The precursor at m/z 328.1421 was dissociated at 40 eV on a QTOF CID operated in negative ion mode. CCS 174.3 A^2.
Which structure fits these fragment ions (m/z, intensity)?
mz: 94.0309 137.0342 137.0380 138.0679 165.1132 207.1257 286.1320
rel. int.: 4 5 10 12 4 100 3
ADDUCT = [M-H]-
NEUTRAL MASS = 329.1488
PRECURSOR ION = C16H18N5O3-
NEUTRAL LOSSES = C2H2O (ketene) to 286.1320
FORMULA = C16H19N5O3
RDBE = 10
GROUPS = amide, phenol, pyridine, piperidine, pyrazole
SMILES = CC(=O)Nc1c[nH]nc1C1CCCN(C(=O)c2cccnc2O)C1
